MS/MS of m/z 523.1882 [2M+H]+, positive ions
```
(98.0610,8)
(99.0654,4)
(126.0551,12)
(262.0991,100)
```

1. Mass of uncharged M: 261.0914
2. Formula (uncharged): C13H12FN3O2
3. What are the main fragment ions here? 262.0991 C13H13FN3O2+; 98.0610 C5H8NO+
4. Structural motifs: lactam; benzene ring; aryl fluoride
5. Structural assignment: CN1CC(c2nc(-c3cccc(F)c3)no2)CC1=O
6. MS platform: Bruker timsTOF Pro 2
7. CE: 20/40/60 eV combined
8. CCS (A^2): 216.3
